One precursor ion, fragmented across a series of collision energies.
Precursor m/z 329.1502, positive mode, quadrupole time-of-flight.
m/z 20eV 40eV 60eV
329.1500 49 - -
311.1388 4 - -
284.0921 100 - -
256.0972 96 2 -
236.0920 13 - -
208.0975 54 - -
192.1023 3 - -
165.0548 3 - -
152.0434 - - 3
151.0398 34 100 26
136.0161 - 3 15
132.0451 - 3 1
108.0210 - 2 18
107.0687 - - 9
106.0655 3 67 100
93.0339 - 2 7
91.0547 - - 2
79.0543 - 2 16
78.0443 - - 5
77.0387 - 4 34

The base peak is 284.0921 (C16H14NO4+) when the collision energy is low and 106.0655 (C7H8N+) when it is high.
Q: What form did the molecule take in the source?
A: [M+H]+
Q: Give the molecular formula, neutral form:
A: C18H20N2O4
Q: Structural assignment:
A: c1ccccc1NC(=O)COc1c(OC)cccc1C(=O)N(C)C
